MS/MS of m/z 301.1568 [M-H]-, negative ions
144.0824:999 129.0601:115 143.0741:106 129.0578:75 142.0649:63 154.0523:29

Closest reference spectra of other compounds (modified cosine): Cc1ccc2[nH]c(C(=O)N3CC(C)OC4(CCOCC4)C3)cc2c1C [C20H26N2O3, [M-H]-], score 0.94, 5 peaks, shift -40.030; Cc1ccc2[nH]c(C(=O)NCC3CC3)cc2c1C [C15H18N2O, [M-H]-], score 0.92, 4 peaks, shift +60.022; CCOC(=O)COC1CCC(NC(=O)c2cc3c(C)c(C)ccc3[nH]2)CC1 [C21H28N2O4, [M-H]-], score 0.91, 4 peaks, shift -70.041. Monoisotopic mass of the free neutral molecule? 302.1630. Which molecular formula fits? C17H22N2O3. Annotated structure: Cc1ccc2[nH]c(C(=O)NC3CC(CO)(CO)C3)cc2c1C. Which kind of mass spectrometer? Bruker timsTOF Pro 2. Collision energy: 60 eV. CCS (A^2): 181.2.
